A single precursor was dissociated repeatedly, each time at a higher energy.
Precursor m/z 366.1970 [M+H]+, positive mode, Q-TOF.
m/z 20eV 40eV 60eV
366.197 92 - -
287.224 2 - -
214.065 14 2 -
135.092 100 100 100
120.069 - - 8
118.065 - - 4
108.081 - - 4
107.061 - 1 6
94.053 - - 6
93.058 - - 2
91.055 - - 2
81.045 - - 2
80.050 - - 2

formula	C17H27N5O2S
smiles	c1(S(=O)(=O)NCc2cn3c(n2)CCCC3)c(C)nn(CC(C)C)c1C
